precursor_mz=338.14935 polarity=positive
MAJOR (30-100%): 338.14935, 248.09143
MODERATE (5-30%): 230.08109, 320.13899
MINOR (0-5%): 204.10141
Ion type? [M+H]+
Formula: C19H19N3O3
Main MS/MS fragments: 320.13899 C19H18N3O2+; 230.08109 C13H12NO3+
Write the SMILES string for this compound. CCn1cc(C(=O)NCc2ccccn2)c(=O)c2cc(OC)ccc21
Which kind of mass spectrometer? Orbitrap ID-X
Collision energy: 20% (normalized)
